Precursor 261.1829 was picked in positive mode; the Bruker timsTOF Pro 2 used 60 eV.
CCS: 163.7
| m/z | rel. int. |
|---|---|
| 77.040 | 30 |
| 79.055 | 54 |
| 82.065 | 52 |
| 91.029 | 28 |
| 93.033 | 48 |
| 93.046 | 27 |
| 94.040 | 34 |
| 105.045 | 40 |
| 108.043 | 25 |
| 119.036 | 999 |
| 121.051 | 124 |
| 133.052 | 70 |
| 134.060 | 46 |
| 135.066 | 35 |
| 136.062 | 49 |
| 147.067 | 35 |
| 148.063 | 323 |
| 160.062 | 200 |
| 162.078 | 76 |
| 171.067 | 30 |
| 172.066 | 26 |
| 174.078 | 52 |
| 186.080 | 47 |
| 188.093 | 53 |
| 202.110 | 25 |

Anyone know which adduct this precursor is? [M+H]+
Which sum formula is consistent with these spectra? C13H20N6
Which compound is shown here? dimethyl[(1-{1H-pyrazolo[3,4-d]pyrimidin-4-yl}piperidin-4-yl)methyl]amine
Proposed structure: CN(C)CC1CCN(c2ncnc3[nH]ncc23)CC1
